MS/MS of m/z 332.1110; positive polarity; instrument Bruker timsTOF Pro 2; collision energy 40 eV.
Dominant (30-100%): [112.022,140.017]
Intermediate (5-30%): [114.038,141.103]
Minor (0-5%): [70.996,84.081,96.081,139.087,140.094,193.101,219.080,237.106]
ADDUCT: [M+H]+
NEUTRAL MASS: 331.1024
PRECURSOR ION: C13H22N3O3S2+
FRAGMENTS: 141.103 C7H13N2O+; 140.017 C6H6NOS+; 114.038 C5H8NS+; 112.022 C5H6NS+
FORMULA: C13H21N3O3S2
RDBE: 5
GROUPS: amide; sulfonamide; piperidine; thiazole
SMILES: Cc1nc(C)c(C(=O)N2CCCCC2CNS(C)(=O)=O)s1
